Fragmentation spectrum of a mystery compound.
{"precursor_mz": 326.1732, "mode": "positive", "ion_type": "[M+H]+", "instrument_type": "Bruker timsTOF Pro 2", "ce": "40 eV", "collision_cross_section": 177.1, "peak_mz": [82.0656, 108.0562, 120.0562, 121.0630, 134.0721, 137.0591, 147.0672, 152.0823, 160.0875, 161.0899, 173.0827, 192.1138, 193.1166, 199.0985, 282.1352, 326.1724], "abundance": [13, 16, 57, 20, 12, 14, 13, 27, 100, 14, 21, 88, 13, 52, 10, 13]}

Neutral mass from [M+H]+: 326.1732 - 1.0073 = 325.1659 Da.
Mass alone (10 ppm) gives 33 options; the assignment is C16H19N7O, error +2.5 ppm, RDBE 11.
What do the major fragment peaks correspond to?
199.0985 C11H11N4+, loss of C5H9N3O
192.1138 C10H14N3O+, loss of C6H6N4
173.0827 C9H9N4+, loss of C7H11N3O
160.0875 C9H10N3+, loss of C7H10N4O
152.0823 C7H10N3O+, loss of C9H10N4
147.0672 C7H7N4+, loss of C9H13N3O
120.0562 C6H6N3+, loss of C10H14N4O
108.0562 C5H6N3+, loss of C11H14N4O
82.0656 C5H8N+, loss of C11H12N6O
Cleaved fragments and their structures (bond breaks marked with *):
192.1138 *CC1CC(OC)CN1c1ccncn1
173.0827 *CC(*)CNc1nc(C)cc(C#N)n1
160.0875 *CC1CC(*)CN1c1ccncn1
152.0823 *C(CN(*)c1ccncn1)OC
The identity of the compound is n1ccc(N2CC(OC)CC2CNc2nc(C)cc(C#N)n2)nc1, formula C16H19N7O.
